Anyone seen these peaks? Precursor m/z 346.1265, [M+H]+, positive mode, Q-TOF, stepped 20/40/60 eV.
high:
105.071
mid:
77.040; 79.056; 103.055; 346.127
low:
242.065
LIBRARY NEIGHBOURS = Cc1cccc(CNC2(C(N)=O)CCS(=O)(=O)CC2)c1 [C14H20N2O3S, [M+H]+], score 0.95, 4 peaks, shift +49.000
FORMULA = C16H18F3NO4
GROUPS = carboxylic acid, amide, benzene ring, pyrrolidine, trifluoromethyl
SMILES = O=C(O)C1CN(C(=O)COCCc2ccccc2)CC1C(F)(F)F
NAME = (3S,4S)-1-[2-(2-phenylethoxy)acetyl]-4-(trifluoromethyl)pyrrolidine-3-carboxylic acid
